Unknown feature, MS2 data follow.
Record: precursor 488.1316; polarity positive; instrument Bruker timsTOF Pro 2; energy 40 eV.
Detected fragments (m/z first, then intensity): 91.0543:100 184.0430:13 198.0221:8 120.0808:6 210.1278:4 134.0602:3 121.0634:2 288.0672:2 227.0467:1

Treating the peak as [M+H]+ leaves a neutral of 488.1316 - 1.0073 = 487.1243 Da.
Filtering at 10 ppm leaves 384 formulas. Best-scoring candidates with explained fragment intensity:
C25H20F3NO6 +0.1 ppm, 100%
C31H21NO3S +0.2 ppm, 100%
C23H17N7O6 +0.6 ppm, 100%
C23H25N3O5S2 +1.6 ppm, 100%
Equal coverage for C23H25N3O5S2 and C23H17N7O6 in the MS/MS; the formula we report is C23H25N3O5S2 (+1.6 ppm, RDBE 13).
Formulas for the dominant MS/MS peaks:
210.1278 C15H16N+, loss of C8H10N2O5S2
198.0221 C8H8NO3S+, loss of C15H18N2O2S
184.0430 C8H10NO2S+, loss of C15H16N2O3S
120.0808 C8H10N+, loss of C15H16N2O5S2
91.0543 C7H7+, loss of C16H19N3O5S2; benzyl/tropylium
These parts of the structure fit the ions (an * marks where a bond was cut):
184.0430 *C(C)c1ccc(S(N)(=O)=O)cc1
120.0808 *NC(C)c1ccc(*)cc1
91.0543 *Cc1ccccc1
Solution: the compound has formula C23H25N3O5S2 and SMILES c1cc(S(N)(=O)=O)ccc1C(C)NC(=O)c1cc(S(=O)(=O)NCc2ccccc2)ccc1C.
